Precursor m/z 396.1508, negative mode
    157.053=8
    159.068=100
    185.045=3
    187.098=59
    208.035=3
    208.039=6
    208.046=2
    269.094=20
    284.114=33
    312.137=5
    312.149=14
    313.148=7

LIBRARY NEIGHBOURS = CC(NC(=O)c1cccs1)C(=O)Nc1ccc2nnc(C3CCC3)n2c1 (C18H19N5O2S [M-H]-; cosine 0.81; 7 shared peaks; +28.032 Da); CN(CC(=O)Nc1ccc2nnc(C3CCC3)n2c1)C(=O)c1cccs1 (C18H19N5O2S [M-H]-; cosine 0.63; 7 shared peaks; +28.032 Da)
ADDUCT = [M-H]-
NEUTRAL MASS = 397.1572
FORMULA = C20H23N5O2S
SMILES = CC(C)C(NC(=O)c1cccs1)C(=O)Nc1ccc2nnc(C3CCC3)n2c1
INSTRUMENT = Bruker timsTOF Pro 2
COLLISION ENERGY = 40 eV
CCS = 223.2
